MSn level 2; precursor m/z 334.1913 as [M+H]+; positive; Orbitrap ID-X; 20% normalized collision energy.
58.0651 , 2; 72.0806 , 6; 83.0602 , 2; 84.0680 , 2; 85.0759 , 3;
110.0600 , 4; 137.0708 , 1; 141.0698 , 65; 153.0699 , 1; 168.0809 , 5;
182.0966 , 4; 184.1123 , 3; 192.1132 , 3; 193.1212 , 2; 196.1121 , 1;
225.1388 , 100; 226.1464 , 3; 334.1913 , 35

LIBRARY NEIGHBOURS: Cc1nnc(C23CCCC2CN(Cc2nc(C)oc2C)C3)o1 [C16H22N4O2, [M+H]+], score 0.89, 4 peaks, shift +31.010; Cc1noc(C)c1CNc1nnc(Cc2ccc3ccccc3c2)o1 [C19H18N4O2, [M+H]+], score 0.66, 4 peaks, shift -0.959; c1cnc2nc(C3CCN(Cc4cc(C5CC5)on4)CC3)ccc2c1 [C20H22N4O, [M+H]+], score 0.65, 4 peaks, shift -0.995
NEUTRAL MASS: 333.1841
CANDIDATE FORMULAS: C21H23N3O (-0.3 ppm), C11H21F2N9O (+0.9 ppm), C10H25F2N5O5 (+4.9 ppm); 13 CHNOPSFCl formulas within 5 ppm
FORMULA: C21H23N3O
FRAGMENTS: 225.1388 C15H17N2+, 168.0809 C12H10N+, 141.0698 C11H9+, 110.0600 C6H8NO+, 72.0806 C4H10N+
SMILES: CC(=NN1CCN(Cc2cccc3ccccc23)CC1)c1ccco1
